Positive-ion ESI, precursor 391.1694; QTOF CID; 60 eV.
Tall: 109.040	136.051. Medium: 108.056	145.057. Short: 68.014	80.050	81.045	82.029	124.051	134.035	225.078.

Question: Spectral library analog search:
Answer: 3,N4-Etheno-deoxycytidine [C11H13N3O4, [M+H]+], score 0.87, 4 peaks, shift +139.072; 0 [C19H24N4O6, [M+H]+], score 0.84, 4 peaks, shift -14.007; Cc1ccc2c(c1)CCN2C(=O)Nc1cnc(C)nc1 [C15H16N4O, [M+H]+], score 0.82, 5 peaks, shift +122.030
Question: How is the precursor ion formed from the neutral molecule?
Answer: [M+H]+
Question: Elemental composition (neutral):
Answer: C18H20F2N6O2
Question: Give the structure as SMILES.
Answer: COc1ccccc1NC(=O)c1c(C)n[nH]c1NCc1cnn(CC(F)F)c1
